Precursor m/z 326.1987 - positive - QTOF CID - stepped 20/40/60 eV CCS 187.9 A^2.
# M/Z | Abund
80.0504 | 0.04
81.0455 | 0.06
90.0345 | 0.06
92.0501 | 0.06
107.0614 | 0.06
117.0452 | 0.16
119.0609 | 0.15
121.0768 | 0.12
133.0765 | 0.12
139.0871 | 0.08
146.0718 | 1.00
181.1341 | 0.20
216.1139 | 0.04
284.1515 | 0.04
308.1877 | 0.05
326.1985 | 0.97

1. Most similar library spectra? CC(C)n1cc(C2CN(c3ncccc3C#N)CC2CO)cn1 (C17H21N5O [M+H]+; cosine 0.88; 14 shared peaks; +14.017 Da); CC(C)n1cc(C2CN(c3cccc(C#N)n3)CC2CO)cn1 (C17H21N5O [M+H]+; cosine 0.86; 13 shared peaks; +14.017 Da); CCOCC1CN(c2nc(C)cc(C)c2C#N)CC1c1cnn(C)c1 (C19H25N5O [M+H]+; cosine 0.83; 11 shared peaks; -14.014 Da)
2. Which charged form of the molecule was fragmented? [M+H]+
3. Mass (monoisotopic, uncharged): 325.1903
4. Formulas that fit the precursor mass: C15H32FNOS2 (+1.5 ppm), C14H31NO5S (-2.7 ppm), C18H23N5O (+3.6 ppm), C18H31NS2 (+5.0 ppm); 19 CHNOPSFCl formulas within 10 ppm
5. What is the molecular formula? C18H23N5O
6. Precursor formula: C18H24N5O+
7. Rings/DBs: 10
8. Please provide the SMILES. n1cc(C2CN(c3nccc(C)c3C#N)CC2CO)cn1C(C)C
